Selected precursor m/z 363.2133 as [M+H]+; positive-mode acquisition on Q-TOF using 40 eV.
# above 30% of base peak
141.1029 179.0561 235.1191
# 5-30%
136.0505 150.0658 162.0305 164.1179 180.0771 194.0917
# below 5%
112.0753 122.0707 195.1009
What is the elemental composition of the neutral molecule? C17H26N6O3
Suggested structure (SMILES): CCCCn1c(=O)[nH]c(=O)c2c1nc(CN1CCC(C(N)=O)CC1)n2C
Putative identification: 1-[(3-butyl-7-methyl-2,6-dioxo-2,3,6,7-tetrahydro-1H-purin-8-yl)methyl]piperidine-4-carboxamide
